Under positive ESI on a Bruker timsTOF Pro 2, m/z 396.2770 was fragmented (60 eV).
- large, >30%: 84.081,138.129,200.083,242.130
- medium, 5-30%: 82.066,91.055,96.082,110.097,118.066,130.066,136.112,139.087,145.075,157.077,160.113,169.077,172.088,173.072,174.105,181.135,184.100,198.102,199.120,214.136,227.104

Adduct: [M+H]+
Precursor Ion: C23H34N5O+
Fragments: 200.083 C11H10N3O+, 138.129 C9H16N+, 84.081 C5H10N+
Diagnostic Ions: 84.081 = tetrahydropyridinium (piperidine type)
Formula: C23H33N5O
Rdbe: 10
Groups: tertiary amine; urea; benzene ring; piperidine; pyrazole
Smiles: Cc1ccccc1-n1ncc(NC(=O)NC2CCN(CC3CC3)CC2)c1C(C)C
